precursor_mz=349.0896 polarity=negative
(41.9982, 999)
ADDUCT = [M+Cl]-
FORMULA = C15H20ClFN2O2
DIAGNOSTIC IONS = 41.9982 = cyanate
GROUPS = amide, alcohol, tertiary amine, benzene ring, piperidine, aryl fluoride, aryl chloride
SMILES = O=C(NC(CO)CN1CCCCC1)c1cc(F)cc(Cl)c1
INSTRUMENT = Orbitrap ID-X
COLLISION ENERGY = NCE 60
